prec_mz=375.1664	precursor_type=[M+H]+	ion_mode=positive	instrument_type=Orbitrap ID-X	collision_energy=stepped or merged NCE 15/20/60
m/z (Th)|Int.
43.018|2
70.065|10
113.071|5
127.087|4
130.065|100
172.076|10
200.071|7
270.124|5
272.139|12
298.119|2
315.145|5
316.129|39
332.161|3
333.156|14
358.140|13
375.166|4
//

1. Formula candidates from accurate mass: C18H22N4O5 (+0.3 ppm), C10H24ClFN8O4 (-0.5 ppm), C15H29ClF2N2O2S (-4.0 ppm), C18H25ClF2N2O2 (+5.0 ppm); 46 CHNOPSFCl formulas within 5 ppm
2. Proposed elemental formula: C18H22N4O5
3. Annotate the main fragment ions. 333.156 C16H21N4O4+, 316.129 C16H18N3O4+, 130.065 C9H8N+
4. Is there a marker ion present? 130.065 = indolylmethyl (quinolinium)
5. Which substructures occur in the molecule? carboxylic acid; amide; ketone; urea; benzene ring; indole
6. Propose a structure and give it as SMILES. CC(=O)c1cn(CC(=O)NC(CCCNC(N)=O)C(=O)O)c2ccccc12
